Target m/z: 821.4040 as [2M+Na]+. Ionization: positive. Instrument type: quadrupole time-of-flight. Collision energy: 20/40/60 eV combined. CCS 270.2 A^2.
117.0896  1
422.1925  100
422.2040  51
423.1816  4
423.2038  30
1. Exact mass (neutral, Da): 399.2071
2. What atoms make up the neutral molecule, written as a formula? C21H26FN5O2
3. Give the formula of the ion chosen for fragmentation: C42H52F2N10NaO4+
